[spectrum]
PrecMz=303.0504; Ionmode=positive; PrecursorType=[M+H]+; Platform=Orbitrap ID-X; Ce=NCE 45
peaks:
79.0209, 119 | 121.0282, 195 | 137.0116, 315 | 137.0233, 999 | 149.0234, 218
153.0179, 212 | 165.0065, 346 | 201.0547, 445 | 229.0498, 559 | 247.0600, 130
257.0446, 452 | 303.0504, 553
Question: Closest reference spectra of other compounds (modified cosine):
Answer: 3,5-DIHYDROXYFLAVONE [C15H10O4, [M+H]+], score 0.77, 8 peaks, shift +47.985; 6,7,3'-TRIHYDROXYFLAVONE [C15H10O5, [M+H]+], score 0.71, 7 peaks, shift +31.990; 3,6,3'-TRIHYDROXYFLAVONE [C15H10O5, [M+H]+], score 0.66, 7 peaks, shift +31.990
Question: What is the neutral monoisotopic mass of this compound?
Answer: 302.0427
Question: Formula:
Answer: C15H10O7
Question: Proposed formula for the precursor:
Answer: C15H11O7+
Question: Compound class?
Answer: Flavonoids / Flavones
Question: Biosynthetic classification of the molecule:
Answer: Shikimates and Phenylpropanoids; Flavonoids; Flavonols
Question: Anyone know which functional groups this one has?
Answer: phenol; benzene ring
Question: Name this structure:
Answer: Robinetin
Question: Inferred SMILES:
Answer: O=c1c(O)c(-c2cc(O)c(O)c(O)c2)oc2cc(O)ccc12
